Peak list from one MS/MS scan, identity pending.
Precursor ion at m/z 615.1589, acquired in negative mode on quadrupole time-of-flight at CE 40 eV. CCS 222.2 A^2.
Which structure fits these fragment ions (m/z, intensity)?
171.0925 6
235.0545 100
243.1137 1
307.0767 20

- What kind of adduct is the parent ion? [2M-H]-
- Which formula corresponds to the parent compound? C14H16N2O4S
- Give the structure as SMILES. Cc1ccc2cccnc2c1S(=O)(=O)N(C)CCC(=O)O
